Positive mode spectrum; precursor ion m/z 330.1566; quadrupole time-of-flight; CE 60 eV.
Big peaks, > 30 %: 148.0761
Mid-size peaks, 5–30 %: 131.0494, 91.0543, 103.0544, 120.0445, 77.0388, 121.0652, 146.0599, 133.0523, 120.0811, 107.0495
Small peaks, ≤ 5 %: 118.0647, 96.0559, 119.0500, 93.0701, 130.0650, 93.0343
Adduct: [M+H]+
Formula: C16H19N5O3
Smiles: CNC(=O)Cn1cc(NC(=O)C2NCCOc3ccccc32)cn1
